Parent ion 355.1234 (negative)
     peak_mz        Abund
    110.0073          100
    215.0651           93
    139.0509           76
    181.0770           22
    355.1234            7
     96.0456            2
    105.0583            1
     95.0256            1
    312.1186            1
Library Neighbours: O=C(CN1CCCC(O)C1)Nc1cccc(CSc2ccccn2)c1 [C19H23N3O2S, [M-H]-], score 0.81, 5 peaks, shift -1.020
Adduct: [M-H]-
Formula: C18H20N4O2S
Precursor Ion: C18H19N4O2S-
Smiles: NC(=O)C1(NCC(=O)Nc2cccc(CSc3ccccn3)c2)CC1
Instrument: Bruker timsTOF Pro 2
Collision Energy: stepped 20/40/60 eV
Ccs: 189.7
